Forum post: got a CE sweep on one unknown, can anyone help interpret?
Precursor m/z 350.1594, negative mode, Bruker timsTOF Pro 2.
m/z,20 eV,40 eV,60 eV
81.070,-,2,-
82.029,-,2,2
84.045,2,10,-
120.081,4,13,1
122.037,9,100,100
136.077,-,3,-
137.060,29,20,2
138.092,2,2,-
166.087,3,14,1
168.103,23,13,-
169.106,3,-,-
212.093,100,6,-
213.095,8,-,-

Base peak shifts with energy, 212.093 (C10H14NO4-) first, then 122.037 (C7H6O2-) at the top of the ramp.
Precursor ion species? [M-H]-. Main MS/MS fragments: 212.093 C10H14NO4-; 168.103 C9H14NO2-; 166.087 C9H12NO2-; 137.060 C8H9O2-; 122.037 C7H6O2-; 120.081 C8H10N-; 84.045 C4H6NO-. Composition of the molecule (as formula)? C18H25NO6. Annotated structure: COc1cc(C)ccc1OCCC(=O)N(CC(=O)O)C1CCOCC1.
